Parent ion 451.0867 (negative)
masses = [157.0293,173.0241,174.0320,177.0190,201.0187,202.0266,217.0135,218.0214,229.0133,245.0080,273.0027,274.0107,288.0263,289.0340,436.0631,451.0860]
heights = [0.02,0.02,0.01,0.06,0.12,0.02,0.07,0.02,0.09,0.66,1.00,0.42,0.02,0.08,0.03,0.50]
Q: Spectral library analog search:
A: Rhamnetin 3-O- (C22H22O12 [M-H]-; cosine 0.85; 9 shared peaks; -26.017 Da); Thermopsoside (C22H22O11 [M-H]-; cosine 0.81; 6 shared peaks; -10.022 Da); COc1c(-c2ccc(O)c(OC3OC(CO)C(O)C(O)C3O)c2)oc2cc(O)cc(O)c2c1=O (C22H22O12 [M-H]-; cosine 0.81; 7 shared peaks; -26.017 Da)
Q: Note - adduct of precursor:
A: [M-H]-
Q: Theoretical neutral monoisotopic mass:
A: 452.0955
Q: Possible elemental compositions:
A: C11H17ClF4N8O5 (-1.5 ppm), C20H16F4N4O2S (+2.1 ppm), C20H20O12 (-3.3 ppm), C16H23F2N4O3PS2 (+5.0 ppm); 181 CHNOPSFCl formulas within 5 ppm
Q: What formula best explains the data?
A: C20H20O12
Q: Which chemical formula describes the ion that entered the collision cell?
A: C20H19O12-
Q: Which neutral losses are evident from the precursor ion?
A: C6H10O5 (an anhydrohexose) to 289.0340
Q: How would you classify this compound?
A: Benzopyrans / 1-benzopyrans
Q: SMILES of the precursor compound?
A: COc1c(OC2OC(CO)C(O)C(O)C2O)cc(O)c2c(=O)c3c(O)ccc(O)c3oc12
Q: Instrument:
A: Orbitrap ID-X
Q: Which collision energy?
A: merged NCE 20/45/60
